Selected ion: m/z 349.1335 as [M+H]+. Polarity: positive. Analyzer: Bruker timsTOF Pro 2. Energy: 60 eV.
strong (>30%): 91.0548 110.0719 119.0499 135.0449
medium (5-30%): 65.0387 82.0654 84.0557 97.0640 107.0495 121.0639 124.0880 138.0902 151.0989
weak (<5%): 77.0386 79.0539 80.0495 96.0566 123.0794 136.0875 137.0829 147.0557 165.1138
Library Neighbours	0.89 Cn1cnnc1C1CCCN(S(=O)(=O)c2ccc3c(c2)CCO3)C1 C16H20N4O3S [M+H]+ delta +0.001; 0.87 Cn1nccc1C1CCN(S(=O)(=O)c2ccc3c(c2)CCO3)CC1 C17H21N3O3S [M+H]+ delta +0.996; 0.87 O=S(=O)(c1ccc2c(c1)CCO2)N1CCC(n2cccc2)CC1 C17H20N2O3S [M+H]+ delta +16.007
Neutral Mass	348.1256
Formula	C16H20N4O3S
Precursor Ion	C16H21N4O3S+
Smiles	Cc1nc(C2CCN(S(=O)(=O)c3ccc4c(c3)CCO4)CC2)n[nH]1
